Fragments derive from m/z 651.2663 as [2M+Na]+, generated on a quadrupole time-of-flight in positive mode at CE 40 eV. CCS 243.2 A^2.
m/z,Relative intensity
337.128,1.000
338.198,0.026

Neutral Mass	314.1379
Formula	C16H18N4O3
Fragments	337.128 C16H18N4NaO3+
